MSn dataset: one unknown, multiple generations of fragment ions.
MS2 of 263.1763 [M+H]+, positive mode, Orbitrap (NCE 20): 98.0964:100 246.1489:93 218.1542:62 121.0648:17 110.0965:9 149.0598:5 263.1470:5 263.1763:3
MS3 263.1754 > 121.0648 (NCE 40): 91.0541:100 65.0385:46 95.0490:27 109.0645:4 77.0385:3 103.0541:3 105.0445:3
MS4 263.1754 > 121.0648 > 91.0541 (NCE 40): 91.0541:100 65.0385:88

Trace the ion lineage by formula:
C15H23N2O2+ -(C7H14N2O)-> C8H9O+ -(CH2O)-> C7H7+
FORMULA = C15H22N2O2
NAME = {3-[2-(4-methylpiperidin-1-yl)-2-oxoethoxy]benzyl}amine
SMILES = CC1CCN(C(=O)COc2cccc(CN)c2)CC1
